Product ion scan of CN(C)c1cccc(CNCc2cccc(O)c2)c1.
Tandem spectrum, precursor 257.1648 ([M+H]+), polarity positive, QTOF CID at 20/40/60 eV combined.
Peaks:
134.097 100 C9H12N+
91.055 22 C7H7+
118.066 10 C8H8N+
77.039 7 C6H5+
120.081 7 C8H10N+
119.073 7 C8H9N+
257.165 6 C16H21N2O+
121.089 5 C8H11N+
